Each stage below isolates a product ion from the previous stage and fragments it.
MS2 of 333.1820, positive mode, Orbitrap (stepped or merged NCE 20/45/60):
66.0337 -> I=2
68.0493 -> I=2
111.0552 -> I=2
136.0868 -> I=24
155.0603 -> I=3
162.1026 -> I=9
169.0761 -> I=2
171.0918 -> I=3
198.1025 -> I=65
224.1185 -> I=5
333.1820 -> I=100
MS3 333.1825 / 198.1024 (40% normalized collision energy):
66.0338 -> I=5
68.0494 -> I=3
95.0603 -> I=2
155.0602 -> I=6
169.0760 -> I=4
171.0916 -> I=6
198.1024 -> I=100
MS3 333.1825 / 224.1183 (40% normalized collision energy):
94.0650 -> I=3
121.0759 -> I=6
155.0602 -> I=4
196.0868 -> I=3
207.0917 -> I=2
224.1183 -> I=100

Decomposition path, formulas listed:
C19H21N6+, minus C7H9N3 gives C12H12N3+
C19H21N6+, minus C5H7N3 gives C14H14N3+
- Identify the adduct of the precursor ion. [M+H]+
- What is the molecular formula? C19H20N6
- Deduced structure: Cc1ccnc(N2CCN(c3ccc(-c4ccccc4)nn3)CC2)n1
